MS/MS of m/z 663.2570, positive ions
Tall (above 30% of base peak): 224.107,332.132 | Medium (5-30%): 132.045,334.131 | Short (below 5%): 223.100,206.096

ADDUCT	[2M+H]+
NEUTRAL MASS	331.1242
FORMULA	C18H21NO3S
SMILES	COCCS(=O)Cc1cccc(NC(=O)c2cccc(C)c2)c1
INSTRUMENT	Bruker timsTOF Pro 2
COLLISION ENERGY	stepped 20/40/60 eV
CCS	249.4
